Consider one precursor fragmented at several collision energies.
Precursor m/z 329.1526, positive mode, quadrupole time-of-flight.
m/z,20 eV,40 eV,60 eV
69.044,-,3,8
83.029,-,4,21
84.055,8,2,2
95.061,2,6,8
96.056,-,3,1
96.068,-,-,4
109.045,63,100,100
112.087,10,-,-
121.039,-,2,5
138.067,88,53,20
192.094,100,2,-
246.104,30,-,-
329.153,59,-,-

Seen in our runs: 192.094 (C10H11FN3+) tops the low-energy scan, 109.045 (C7H6F+) tops the high-energy scan.
Q: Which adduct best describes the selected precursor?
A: [M+H]+
Q: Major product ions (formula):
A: 192.094 C10H11FN3+; 138.067 C6H8N3O+; 112.087 C5H10N3+; 109.045 C7H6F+
Q: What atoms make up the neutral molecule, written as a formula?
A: C16H17FN6O
Q: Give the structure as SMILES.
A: Cc1n[nH]c(C)c1NC(=O)Nc1ccnn1Cc1ccc(F)cc1
